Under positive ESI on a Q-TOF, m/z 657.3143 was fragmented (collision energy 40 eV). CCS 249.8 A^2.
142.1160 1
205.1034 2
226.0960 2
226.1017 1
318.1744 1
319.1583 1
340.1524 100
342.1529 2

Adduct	[2M+Na]+
Formula	C18H23NO4
Fragments	340.1524 C18H23NNaO4+
Smiles	CC1(c2ccccc2)CC(NC(=O)C2=CC(O)C(O)C(O)C2)C1
